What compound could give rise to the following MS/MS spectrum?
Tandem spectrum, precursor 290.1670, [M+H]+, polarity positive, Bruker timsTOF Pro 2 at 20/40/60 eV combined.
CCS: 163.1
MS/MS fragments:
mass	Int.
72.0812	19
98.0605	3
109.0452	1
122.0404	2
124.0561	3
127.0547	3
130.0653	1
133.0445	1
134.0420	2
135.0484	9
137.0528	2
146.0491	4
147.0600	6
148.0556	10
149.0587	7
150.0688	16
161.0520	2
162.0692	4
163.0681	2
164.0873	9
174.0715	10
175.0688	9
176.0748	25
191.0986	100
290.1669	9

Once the [M+H]+ adduct is accounted for, M = 290.1670 - 1.0073 = 289.1597 Da.
Candidate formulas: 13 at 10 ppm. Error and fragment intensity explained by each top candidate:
C16H20FN3O +2.4 ppm, 82%
C14H25FNO2P -3.4 ppm, 24%
C15H25ClFNO -4.0 ppm, 24%
C9H17F2N9 +7.7 ppm, 75%
C11H23N5O2S +8.6 ppm, 80%
Although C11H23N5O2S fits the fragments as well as C16H20FN3O does, the formula is C16H20FN3O (+2.4 ppm, RDBE 8).
What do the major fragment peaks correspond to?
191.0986 C11H12FN2+, loss of C5H9NO
176.0748 C10H9FN2+, loss of C6H12NO
175.0688 C10H8FN2+, loss of C6H13NO
174.0715 C11H9FN+, loss of C5H12N2O
164.0873 C10H11FN+, loss of C6H10N2O
147.0600 C10H8F+, loss of C6H13N3O
72.0812 C4H10N+, loss of C12H11FN2O; valine immonium
The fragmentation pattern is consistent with CC(C)C(Nc1ccc(F)cc1C#N)C(=O)N1CCCC1, formula C16H20FN3O.
